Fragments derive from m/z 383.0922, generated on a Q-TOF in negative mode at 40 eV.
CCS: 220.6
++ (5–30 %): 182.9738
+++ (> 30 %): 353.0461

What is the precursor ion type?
[M-H]-
Monoisotopic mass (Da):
384.0989
What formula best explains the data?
C19H17ClN4O3
Main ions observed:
353.0461 C17H10ClN4O3-
2D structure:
N(C(=O)c1cccc(Nc2ncccn2)c1)c1cc(OC)c(Cl)cc1OC
